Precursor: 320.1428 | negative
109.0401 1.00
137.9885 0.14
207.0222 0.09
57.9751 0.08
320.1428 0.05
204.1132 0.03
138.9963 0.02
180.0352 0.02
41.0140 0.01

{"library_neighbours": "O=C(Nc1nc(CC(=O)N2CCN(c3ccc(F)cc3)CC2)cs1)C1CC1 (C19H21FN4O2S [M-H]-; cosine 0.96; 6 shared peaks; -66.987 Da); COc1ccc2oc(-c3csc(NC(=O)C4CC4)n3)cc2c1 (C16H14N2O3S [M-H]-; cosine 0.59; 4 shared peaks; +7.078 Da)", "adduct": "[M-H]-", "neutral_mass": "321.1511", "formula": "C16H23N3O2S", "groups": "amide, piperidine, thiazole", "smiles": "CCC1CCCCN1C(=O)Cc1csc(NC(=O)C2CC2)n1", "instrument": "Orbitrap ID-X", "collision_energy": "60% (normalized)"}
